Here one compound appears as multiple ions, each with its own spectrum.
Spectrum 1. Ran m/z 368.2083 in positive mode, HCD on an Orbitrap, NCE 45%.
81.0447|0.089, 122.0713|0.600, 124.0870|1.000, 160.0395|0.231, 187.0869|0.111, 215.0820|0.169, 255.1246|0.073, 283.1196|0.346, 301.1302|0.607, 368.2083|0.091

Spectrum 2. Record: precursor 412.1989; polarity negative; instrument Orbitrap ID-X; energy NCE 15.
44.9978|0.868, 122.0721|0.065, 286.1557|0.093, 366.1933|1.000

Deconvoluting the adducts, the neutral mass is 367.2010 from 368.2083 as [M+H]+, 367.2007 from 412.1989 as [M+HCOO]-.
- Based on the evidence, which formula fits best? C20H25N5O2
- Major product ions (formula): from the [M+HCOO]- precursor, 366.1933 C20H24N5O2-; 286.1557 C16H20N3O2-; 122.0721 C6H8N3-
- What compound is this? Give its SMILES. O=C(NCc1ccc(C(=O)N2CCCCC2)cc1)N1CCn2cncc2C1
